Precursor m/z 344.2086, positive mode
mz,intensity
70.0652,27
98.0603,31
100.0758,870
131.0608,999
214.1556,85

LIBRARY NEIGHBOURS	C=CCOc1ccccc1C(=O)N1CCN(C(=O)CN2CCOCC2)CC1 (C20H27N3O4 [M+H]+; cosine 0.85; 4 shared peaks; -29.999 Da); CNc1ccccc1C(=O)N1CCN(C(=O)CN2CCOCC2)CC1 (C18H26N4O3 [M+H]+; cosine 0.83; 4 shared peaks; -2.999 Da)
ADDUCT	[M+H]+
FORMULA	C18H25N5O2
FRAGMENTS	214.1556 C10H20N3O2+, 131.0608 C8H7N2+, 100.0758 C5H10NO+, 98.0603 C5H8NO+
DIAGNOSTIC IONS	100.0758 = methylene-morpholinium
SMILES	O=C(CN1CCOCC1)N1CCN(Cc2cccc3cn[nH]c23)CC1
INSTRUMENT	Bruker timsTOF Pro 2
COLLISION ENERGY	40 eV
CCS	174.5
